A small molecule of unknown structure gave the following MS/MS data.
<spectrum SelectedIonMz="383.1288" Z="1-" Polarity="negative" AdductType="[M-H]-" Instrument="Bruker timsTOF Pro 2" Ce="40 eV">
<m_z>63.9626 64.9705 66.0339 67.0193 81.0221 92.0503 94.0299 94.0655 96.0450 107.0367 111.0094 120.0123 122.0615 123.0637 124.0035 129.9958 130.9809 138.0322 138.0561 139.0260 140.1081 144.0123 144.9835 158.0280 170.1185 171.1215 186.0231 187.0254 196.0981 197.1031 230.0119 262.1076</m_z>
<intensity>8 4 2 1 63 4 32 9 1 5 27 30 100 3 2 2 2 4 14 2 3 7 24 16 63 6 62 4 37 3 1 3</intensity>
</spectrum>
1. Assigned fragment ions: 196.0981 C10H14NO3-, 186.0231 C7H8NO3S-, 170.1185 C9H16NO2-, 122.0615 C7H8NO-, 120.0123 C3H6NO2S-, 111.0094 C5H3O3-, 94.0299 C5H4NO-, 81.0221 C4H3NO-
2. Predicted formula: C17H24N2O6S
3. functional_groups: ester; amide; sulfonamide; furan
4. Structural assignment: O=C(COC(=O)c1ccc(S(=O)(=O)NC2CC2)o1)NC1CCCCCC1
